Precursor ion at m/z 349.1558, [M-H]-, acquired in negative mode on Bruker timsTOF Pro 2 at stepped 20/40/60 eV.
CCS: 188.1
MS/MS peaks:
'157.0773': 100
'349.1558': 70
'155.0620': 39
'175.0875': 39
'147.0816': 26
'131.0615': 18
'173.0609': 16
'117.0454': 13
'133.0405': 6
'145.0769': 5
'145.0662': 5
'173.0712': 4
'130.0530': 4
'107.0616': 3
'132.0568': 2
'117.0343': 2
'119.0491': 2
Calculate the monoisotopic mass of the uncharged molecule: 350.1630
Formulas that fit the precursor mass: C21H22N2O3 (+0.1 ppm), C13H26N4O5S (+2.0 ppm), C17H26F3O2P (+2.4 ppm), C9H25F2N6O4P (-3.5 ppm), C21H22F4 (-7.7 ppm); 55 CHNOPSFCl formulas within 10 ppm
Which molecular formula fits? C21H22N2O3
Structural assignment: O=C(CC1CCOc2ccccc21)Nc1ccccc1N1CCCC1=O
